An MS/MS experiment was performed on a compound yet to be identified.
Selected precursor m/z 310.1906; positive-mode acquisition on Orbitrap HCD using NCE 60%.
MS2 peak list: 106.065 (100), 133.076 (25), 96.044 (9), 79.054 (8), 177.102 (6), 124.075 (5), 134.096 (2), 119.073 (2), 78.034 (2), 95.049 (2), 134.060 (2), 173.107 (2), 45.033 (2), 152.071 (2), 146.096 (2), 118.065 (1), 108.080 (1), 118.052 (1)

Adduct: [M+H]+
Neutral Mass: 309.1841
Formula: C19H23N3O
Smiles: CCc1cccnc1C(=O)N1CCN(c2cccc(C)c2)CC1
